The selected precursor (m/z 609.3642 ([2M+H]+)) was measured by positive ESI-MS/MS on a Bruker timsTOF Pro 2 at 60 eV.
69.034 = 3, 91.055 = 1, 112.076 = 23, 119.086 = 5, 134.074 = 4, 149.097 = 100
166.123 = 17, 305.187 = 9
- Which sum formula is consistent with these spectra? C17H24N2O3
- Which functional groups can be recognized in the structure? amide, lactam, methoxy, benzene ring
- Connectivity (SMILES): COc1ccc(C)cc1CCNC(=O)C1CC(C)CC(=O)N1
